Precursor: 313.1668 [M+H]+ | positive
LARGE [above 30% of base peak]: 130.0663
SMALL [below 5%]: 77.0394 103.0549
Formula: C17H20N4O2
Smiles: Cc1noc(C2CN(Cc3cccc4[nH]ccc34)CC(C)O2)n1
Instrument: Bruker timsTOF Pro 2
Collision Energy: 20/40/60 eV combined
Ccs: 178.6
